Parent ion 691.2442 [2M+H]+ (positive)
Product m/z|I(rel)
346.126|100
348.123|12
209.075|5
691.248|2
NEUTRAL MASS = 345.1181
FORMULA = C14H23N3O3S2
PRECURSOR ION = C28H47N6O6S4+
FRAGMENTS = 209.075 C10H13N2OS+
SMILES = CCN(CC)S(=O)(=O)c1ccc(CCNC(=O)N2CCC2)s1
INSTRUMENT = Bruker timsTOF Pro 2
COLLISION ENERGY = 20 eV
CCS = 247.1
